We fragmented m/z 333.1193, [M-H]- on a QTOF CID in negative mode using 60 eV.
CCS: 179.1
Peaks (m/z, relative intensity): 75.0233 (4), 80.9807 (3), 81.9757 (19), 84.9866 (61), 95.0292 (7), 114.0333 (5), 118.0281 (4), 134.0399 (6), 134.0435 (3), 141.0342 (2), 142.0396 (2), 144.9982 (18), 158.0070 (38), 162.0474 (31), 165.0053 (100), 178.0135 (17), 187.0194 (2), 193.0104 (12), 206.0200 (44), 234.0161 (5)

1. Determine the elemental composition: C16H19FN4OS
2. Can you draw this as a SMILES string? O=C(CSc1nnc(-c2ccccc2F)[nH]1)N1CCCCCC1
3. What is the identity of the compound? 1-(azepan-1-yl)-2-{[5-(2-fluorophenyl)-4H-1,2,4-triazol-3-yl]sulfanyl}ethan-1-one
